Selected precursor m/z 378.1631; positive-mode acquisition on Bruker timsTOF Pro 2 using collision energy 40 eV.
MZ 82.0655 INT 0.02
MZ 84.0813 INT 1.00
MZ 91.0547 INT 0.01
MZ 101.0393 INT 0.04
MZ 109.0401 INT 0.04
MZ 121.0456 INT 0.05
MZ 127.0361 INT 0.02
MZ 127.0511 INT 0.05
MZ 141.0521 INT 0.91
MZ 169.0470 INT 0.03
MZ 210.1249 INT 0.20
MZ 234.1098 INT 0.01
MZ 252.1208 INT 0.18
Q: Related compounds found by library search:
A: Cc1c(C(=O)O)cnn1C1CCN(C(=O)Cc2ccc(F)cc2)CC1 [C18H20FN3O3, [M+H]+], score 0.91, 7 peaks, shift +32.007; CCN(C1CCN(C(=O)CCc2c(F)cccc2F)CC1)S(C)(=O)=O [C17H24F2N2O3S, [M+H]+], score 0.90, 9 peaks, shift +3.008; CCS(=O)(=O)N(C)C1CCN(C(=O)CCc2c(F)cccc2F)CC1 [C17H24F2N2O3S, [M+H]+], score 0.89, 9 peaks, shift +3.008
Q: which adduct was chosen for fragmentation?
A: [M+H]+
Q: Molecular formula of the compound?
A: C19H21F2N3O3
Q: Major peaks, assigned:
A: 252.1208 C14H16F2NO+, 141.0521 C8H7F2+, 84.0813 C5H10N+
Q: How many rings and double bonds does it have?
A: 10
Q: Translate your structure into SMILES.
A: Cc1c(C(=O)O)cnn1C1CCN(C(=O)CCc2cccc(F)c2F)CC1
Q: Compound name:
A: 1-{1-[3-(2,3-difluorophenyl)propanoyl]piperidin-4-yl}-5-methyl-1H-pyrazole-4-carboxylic acid
